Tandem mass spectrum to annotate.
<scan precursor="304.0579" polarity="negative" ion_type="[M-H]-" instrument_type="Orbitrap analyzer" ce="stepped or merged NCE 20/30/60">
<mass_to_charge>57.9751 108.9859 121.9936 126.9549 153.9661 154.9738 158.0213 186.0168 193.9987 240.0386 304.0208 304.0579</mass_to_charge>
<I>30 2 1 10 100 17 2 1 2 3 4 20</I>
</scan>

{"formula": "C14H15N3OS2", "groups": "methoxy; thioether; pyridine; thiophene; imidazole", "smiles": "COc1c(C)cnc(CSc2nc3sccc3[nH]2)c1C"}
